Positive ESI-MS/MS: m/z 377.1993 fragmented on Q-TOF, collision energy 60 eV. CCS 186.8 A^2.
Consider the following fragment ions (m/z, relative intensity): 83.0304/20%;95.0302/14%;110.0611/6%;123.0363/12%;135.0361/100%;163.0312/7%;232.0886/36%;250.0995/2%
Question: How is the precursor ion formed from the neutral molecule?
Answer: [M+H]+
Question: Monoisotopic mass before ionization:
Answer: 376.1911
Question: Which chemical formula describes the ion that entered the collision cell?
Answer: C19H26FN4O3+
Question: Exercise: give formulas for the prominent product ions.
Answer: 232.0886 C12H11FN3O+, 95.0302 C6H4F+
Question: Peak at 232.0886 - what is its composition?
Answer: C12H11FN3O+
Question: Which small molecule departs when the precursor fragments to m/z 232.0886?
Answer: C7H15NO2
Question: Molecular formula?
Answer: C19H25FN4O3
Question: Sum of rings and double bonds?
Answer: 9
Question: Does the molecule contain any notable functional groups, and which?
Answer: amide, alcohol, benzene ring, piperidine, aryl fluoride
Question: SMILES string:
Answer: CCCc1nc(C(=O)N2CCCC(OCCO)C2)nn1-c1ccccc1F
